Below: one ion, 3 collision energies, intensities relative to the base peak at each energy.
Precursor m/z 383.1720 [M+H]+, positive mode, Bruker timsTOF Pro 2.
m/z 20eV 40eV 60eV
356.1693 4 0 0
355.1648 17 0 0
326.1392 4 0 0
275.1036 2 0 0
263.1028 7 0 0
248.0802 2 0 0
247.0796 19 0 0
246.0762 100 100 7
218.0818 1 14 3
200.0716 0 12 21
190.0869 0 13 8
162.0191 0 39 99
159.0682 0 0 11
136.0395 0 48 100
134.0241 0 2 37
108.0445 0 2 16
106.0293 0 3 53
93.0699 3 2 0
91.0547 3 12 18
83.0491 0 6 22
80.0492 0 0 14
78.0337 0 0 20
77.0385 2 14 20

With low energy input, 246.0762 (C13H12NO4+) is the prominent product ion; with high energy input, 136.0395 (C7H6NO2+) is.
- Assign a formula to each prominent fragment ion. 355.1648 C20H23N2O4+; 246.0762 C13H12NO4+; 218.0818 C12H12NO3+; 200.0716 C12H10NO2+; 190.0869 C11H12NO2+; 162.0191 C8H4NO3+; 136.0395 C7H6NO2+; 134.0241 C7H4NO2+
- Anyone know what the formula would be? C20H22N4O4
- Best-matching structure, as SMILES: C#CCCC1(CCNC(=O)c2ccc(N3C(=O)CC(C)(C)C3=O)cc2O)N=N1
- Compound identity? N-{2-[3-(but-3-yn-1-yl)-3H-diazirin-3-yl]ethyl}-4-(3,3-dimethyl-2,5-dioxopyrrolidin-1-yl)-2-hydroxybenzamide
